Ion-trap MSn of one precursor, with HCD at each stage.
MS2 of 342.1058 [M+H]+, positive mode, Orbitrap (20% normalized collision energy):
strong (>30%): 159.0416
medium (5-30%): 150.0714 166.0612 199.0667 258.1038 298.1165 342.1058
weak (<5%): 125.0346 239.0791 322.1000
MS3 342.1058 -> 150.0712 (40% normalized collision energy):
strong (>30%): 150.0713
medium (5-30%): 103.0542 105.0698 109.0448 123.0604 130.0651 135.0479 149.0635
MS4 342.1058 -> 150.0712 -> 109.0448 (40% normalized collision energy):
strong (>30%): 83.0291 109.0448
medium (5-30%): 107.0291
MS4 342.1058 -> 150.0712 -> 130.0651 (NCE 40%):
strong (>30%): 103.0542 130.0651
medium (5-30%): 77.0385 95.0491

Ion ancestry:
C15H15F3N3O3+ -(C6H6F2N2O3)-> C9H9FN+ -(C2H3N)-> C7H6F+
C15H15F3N3O3+ -(C6H6F2N2O3)-> C9H9FN+ -(FH)-> C9H8N+
formula: C15H14F3N3O3
smiles: CN(Cc1ccccc1C(F)(F)F)C(=O)Cn1cc(C(=O)O)cn1
